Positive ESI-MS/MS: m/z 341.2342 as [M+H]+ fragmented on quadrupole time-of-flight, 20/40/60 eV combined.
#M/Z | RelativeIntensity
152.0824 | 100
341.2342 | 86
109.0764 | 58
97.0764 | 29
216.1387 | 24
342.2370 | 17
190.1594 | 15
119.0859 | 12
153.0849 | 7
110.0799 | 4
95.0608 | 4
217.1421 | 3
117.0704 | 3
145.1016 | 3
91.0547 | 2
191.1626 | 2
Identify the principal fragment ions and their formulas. 152.0824 C7H10N3O+, 109.0764 C6H9N2+, 97.0764 C5H9N2+
Deduce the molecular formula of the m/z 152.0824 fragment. C7H10N3O+
How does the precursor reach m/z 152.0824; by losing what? C13H19N
Identify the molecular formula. C20H28N4O
What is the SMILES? CCc1ccc(C2CCCN(C(=O)NCc3cc(C)nn3C)C2)cc1
